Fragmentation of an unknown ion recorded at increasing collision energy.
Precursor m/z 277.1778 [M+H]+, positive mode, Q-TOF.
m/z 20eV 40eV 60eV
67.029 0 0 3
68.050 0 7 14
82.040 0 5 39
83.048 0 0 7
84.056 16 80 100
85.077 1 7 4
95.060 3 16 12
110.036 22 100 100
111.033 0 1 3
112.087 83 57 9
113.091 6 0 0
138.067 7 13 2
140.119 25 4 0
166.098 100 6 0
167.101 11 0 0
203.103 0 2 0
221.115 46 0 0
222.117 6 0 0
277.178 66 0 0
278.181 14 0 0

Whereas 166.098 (C8H12N3O+) is the most intense fragment under gentle conditions, 110.036 (C4H4N3O+) prevails under harsh ones.
Identify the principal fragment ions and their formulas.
221.115 C9H13N6O+, 166.098 C8H12N3O+, 140.119 C7H14N3+, 138.067 C6H8N3O+, 112.087 C5H10N3+, 110.036 C4H4N3O+, 95.060 C5H7N2+, 84.056 C3H6N3+
Formula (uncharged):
C13H20N6O
Structure, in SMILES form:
C(C)(C)Cn1nccc1NC(=O)Nc1cnn(CC)c1
